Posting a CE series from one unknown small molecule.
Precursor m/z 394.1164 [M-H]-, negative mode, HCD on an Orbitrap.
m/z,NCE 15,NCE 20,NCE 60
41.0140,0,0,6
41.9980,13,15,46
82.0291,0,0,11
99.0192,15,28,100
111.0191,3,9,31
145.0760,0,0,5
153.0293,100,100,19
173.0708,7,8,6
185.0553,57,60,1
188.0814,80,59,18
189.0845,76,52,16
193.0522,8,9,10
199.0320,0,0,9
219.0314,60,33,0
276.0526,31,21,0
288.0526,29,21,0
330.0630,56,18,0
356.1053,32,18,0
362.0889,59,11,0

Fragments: 362.0889 C17H17ClN3O4-, 330.0630 C16H13ClN3O3-, 288.0526 C14H11ClN3O2-, 276.0526 C13H11ClN3O2-, 185.0553 C7H9N2O4-, 153.0293 C6H5N2O3-, 41.9980 CNO-
Formula: C18H22ClN3O5
Smiles: COC(=O)CCC(NC(=O)NCCc1c[nH]c2ccc(Cl)cc12)C(=O)OC
